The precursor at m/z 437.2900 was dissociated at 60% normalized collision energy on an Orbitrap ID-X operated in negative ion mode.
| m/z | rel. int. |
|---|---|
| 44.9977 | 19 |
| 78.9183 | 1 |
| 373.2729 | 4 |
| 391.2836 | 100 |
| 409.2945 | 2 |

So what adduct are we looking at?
[M+HCOO]-
Provide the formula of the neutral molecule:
C24H40O4
Determine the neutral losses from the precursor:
CH2O2 (formic acid from the adduct) to 391.2836
Class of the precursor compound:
Lipids and lipid-like molecules > Steroids and steroid derivatives > Bile acids, alcohols and derivatives
Please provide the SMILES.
CC(CCC(=O)O)C1CCC2C3C(O)CC4CC(O)CCC4(C)C3CCC12C
